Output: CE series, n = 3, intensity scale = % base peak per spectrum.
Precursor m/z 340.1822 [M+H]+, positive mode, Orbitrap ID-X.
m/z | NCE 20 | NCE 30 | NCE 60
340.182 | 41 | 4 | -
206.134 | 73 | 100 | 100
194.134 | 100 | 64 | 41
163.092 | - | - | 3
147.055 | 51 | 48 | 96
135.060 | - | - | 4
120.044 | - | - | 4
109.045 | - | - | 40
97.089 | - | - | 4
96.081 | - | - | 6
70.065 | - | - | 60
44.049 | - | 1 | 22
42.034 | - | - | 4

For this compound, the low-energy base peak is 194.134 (C12H17FN+) and the high-energy base peak is 206.134 (C13H17FN+).
Write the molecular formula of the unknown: C20H22FN3O. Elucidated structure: Oc1ccc2nc(CN3CCC(Cc4ccccc4F)CC3)[nH]c2c1.
